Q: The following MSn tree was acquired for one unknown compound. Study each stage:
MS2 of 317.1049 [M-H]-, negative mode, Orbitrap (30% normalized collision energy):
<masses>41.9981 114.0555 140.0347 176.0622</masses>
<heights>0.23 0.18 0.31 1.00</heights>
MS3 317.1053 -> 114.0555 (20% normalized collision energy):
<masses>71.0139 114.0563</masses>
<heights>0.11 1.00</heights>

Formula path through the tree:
C15H14FN4O3- -(C10H6FN3O)-> C5H8NO2-
Which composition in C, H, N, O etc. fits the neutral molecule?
C15H15FN4O3
Structure, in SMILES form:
O=C(Nc1ccnn1-c1ccc(F)cc1)NC1CC(C(=O)O)C1
